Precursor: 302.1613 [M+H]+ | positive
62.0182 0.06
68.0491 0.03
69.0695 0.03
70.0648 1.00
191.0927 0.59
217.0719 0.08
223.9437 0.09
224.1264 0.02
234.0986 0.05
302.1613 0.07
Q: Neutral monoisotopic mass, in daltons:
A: 301.1539
Q: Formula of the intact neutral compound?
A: C15H19N5O2
Q: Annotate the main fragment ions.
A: 234.0986 C10H12N5O2+, 217.0719 C10H9N4O2+, 191.0927 C9H11N4O+, 70.0648 C4H8N+, 69.0695 C5H9+
Q: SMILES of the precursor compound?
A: N#Cc1nccnc1OC1CCN(C(=O)NC2CCCC2)C1
Q: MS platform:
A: Orbitrap ID-X
Q: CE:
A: stepped or merged NCE 20/30/60
